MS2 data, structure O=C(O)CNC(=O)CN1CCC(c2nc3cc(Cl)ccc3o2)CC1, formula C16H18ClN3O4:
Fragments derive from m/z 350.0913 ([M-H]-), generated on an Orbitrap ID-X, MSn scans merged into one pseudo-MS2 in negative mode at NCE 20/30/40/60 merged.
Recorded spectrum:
74.024 (100, C2H4NO2-), 80.050 (3, C5H6N-), 140.999 (15), 142.006 (22), 151.991 (3, C7H3ClNO-), 164.999 (7, C8H4ClNO-), 206.038 (3, C11H9ClNO-), 221.049 (23, C11H10ClN2O-), 249.080 (92, C13H14ClN2O-), 306.101 (5, C15H17ClN3O2-), 350.091 (100, C16H17ClN3O4-)
